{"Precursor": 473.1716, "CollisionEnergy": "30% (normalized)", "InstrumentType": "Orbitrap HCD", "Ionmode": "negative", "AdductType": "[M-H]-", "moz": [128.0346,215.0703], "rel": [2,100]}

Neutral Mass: 474.1791
Precursor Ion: C27H25N2O6-
Fragments: 215.0703 C13H11O3-
Formula: C27H26N2O6
Rdbe: 16
Class: Organic acids and derivatives > Carboxylic acids and derivatives
Groups: carboxylic acid, amide, benzene ring, indole
Smiles: Cc1cc(OC(C)C(=O)NC(Cc2c[nH]c3ccccc23)C(=O)O)c2c3c(c(=O)oc2c1)CCC3
Name: EiM07-17202
